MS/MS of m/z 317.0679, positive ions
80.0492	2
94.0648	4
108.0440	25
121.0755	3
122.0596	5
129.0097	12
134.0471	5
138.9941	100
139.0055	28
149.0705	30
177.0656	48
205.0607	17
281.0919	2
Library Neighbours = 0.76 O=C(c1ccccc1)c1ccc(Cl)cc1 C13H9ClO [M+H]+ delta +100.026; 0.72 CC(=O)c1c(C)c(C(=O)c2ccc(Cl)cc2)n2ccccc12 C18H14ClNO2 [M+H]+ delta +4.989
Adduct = [M+H]+
Neutral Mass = 316.0615
Formula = C16H13ClN2O3
Rdbe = 11
Smiles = COc1cc(C)c2c(N)c(C(=O)c3ccc(Cl)cc3)oc2n1
Instrument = Orbitrap ID-X
Collision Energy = 60% (normalized)
